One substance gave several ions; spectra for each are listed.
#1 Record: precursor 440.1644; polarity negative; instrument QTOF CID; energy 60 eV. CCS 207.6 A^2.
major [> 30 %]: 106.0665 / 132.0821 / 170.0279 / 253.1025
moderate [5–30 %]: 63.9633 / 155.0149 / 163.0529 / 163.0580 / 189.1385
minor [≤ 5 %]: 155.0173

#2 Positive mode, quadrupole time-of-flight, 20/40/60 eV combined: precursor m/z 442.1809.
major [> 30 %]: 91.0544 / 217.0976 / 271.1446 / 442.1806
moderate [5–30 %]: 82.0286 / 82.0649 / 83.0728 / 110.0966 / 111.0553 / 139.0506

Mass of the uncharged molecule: 441.1717 from 440.1644 as [M-H]-; 441.1736 from 442.1809 as [M+H]+.
FORMULA: C23H27N3O4S
FRAGMENTS: from the [M-H]- precursor, 189.1385 C12H17N2-; 170.0279 C7H8NO2S-; 132.0821 C9H10N-; 106.0665 C7H8N-; 63.9633 O2S-
SMILES: Cc1cccc(S(=O)(=O)NC2CCN(C3CC(=O)N(Cc4ccccc4)C3=O)CC2)c1
NAME: N-[1-(1-benzyl-2,5-dioxopyrrolidin-3-yl)piperidin-4-yl]-3-methylbenzene-1-sulfonamide
